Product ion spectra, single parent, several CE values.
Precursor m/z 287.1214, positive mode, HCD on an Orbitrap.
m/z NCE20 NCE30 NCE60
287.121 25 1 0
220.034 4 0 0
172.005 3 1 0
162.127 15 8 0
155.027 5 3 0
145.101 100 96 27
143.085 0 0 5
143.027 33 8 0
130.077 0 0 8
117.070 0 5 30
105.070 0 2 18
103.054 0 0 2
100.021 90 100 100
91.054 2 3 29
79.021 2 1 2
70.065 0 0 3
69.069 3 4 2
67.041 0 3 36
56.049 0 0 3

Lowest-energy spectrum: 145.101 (C11H13+) on top. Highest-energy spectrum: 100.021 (C4H6NS+) on top.
What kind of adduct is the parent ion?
[M+H-H2O]+
What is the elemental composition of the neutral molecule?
C16H20N2O2S
What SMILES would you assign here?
c1ccc(CCC(C)(O)CNC(=O)Nc2cccs2)cc1
